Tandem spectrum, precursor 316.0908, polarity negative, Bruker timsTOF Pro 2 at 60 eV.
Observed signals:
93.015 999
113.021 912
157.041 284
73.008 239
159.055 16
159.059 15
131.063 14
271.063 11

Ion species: [M-H]-. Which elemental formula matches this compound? C16H13F2N3O2. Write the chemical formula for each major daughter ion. 113.021 C6H3F2-; 93.015 C6H2F-; 73.008 C6H-. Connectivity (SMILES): NC(=O)N1CCc2cc(NC(=O)c3ccc(F)c(F)c3)ccc21.
